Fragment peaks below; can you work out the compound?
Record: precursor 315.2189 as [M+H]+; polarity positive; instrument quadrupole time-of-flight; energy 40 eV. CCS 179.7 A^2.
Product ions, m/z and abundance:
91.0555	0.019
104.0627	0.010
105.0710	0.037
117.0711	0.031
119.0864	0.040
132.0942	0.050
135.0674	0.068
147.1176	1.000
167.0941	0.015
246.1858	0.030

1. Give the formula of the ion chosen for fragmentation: C18H27N4O+
2. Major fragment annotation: 246.1858 C16H24NO+, 147.1176 C11H15+, 135.0674 C6H7N4+, 132.0942 C10H12+, 119.0864 C9H11+, 117.0711 C9H9+
3. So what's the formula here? C18H26N4O
4. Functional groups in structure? methoxy; tertiary amine; benzene ring; pyrrolidine
5. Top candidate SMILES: COC1CC(c2ncn[nH]2)N(Cc2cccc(C(C)(C)C)c2)C1
